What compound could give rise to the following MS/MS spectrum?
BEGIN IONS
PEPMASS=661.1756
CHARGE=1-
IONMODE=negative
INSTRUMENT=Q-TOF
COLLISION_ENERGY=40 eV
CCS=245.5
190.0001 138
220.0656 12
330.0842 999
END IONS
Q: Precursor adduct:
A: [2M-H]-
Q: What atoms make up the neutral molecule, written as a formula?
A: C14H21NO4S2
Q: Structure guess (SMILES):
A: Cc1cc(S(=O)(=O)NCC2CCC(C(=O)O)CC2)sc1C
